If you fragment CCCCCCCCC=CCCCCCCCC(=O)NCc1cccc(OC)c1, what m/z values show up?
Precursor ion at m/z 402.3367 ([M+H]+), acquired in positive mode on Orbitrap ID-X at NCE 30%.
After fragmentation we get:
402.3366=11
138.0909=6
121.0643=100
